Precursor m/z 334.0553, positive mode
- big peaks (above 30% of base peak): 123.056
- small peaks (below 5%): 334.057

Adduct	[M+H]+
Formula	C15H16BrN3O
Fragments	123.056 C6H7N2O+
Groups	amide, benzene ring, pyrazole, aryl bromide
Smiles	Cc1cc(C(=O)NC2(c3cccc(Br)c3)CC2)nn1C
Instrument	Bruker timsTOF Pro 2
Collision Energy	20 eV
Ccs	173.2
